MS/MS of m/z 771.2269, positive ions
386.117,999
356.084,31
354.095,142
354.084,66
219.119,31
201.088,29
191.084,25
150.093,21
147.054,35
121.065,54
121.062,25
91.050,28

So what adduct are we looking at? [2M+H]+. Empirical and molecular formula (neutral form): C19H19N3O4S. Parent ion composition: C38H39N6O8S2+. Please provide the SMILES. COCc1cccc(S(=O)(=O)Nc2nnc(-c3ccc4c(c3)CCC4)o2)c1. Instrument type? Bruker timsTOF Pro 2. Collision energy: 20/40/60 eV combined.
